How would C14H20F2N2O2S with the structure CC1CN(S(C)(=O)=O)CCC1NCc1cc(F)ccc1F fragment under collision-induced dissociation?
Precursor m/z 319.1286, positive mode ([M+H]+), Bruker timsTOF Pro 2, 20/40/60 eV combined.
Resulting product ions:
Abundant, > 30 %:
319.129 [C14H21F2N2O2S+], 176.075 [C7H14NO2S+], 98.097 [C6H12N+], 127.036 [C7H5F2+]
Less abundant, 5–30 %:
96.081 [C6H10N+], 69.070 [C5H9+], 144.063 [C7H8F2N+], 82.065 [C5H8N+]
Low abundance, ≤ 5 %:
108.012 [C2H6NO2S+], 178.071, 70.065 [C4H8N+], 68.050 [C4H6N+], 81.001 [CH5O2S+], 296.052, 81.070 [C6H9+], 79.054 [C6H7+], 81.057 [C5H7N+]
